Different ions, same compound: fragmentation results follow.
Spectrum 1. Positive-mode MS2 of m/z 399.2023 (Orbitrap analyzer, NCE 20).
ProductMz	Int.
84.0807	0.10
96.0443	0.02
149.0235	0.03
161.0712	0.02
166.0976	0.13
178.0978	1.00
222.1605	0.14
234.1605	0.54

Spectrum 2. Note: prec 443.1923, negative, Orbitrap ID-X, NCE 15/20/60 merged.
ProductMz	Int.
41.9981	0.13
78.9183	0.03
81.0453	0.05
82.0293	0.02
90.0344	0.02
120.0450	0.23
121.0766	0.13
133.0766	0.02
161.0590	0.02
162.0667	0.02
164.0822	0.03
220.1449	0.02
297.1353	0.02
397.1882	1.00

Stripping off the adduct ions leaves 398.1950 from 399.2023 as [M+H]+, 398.1941 from 443.1923 as [M+HCOO]-.
- Formula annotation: C21H26N4O4
- Peak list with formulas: from the [M+H]+ precursor, 234.1605 C13H20N3O+, 222.1605 C12H20N3O+, 178.0978 C9H12N3O+, 166.0976 C8H12N3O+, 84.0807 C5H10N+
- Predicted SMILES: Cn1cc(C2C(CNC(=O)c3cccc(C(=O)O)c3)CC(=O)N2C(C)(C)C)cn1
